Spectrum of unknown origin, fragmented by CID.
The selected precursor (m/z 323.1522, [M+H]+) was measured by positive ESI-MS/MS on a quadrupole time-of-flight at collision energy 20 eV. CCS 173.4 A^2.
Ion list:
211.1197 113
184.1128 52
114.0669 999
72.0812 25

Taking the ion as [M+H]+, the neutral mass is 323.1522 - 1.0073 = 322.1449 Da.
Elemental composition C15H19FN4O3 (+2.5 ppm, RDBE 8), picked from 37 formulas within 10 ppm.
Interpreting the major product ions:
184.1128 C10H15FNO+, loss of C5H5N3O2
114.0669 C4H8N3O+, loss of C11H12FNO2
Portions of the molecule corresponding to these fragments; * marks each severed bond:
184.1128 *NCC(CC)Oc1cccc(F)c1
114.0669 *NCc1noc(C)n1
Verdict: CCC(CNC(=O)NCc1noc(C)n1)Oc1cccc(F)c1 (formula C15H19FN4O3).
